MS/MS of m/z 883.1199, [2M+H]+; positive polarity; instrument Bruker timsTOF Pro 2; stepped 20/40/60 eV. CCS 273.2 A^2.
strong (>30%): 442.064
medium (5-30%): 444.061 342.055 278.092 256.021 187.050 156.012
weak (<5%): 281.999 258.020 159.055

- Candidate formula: C19H15N5O4S2
- Which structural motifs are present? amide, sulfonamide, benzene ring, thiazole
- Report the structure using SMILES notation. O=C(Cc1n[nH]c(=O)c2ccccc12)Nc1ccc(S(=O)(=O)Nc2nccs2)cc1
- Name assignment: 2-(4-oxo-3,4-dihydrophthalazin-1-yl)-N-{4-[(1,3-thiazol-2-yl)sulfamoyl]phenyl}acetamide
